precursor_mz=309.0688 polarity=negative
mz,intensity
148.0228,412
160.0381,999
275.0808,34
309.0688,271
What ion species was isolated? [M-H]-. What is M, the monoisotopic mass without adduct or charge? 310.0752. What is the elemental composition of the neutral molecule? C15H13F3N2S. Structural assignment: FC(F)(F)c1cccc(NC(=S)NCc2ccccc2)c1. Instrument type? Orbitrap ID-X. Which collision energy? NCE 20.
